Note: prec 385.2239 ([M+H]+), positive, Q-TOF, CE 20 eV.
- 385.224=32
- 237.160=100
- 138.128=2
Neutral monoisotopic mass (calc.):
384.2161
Formula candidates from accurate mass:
C14H28N10OS (-0.5 ppm), C21H28N4O3 (+1.3 ppm), C21H36O2S2 (+2.5 ppm); 58 CHNOPSFCl formulas within 10 ppm
Which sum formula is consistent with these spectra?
C21H28N4O3
Ion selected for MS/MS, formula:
C21H29N4O3+
Annotated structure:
COc1ccc(-c2noc(CCC(=O)N3CCC4(CCNCC4)CC3)n2)cc1
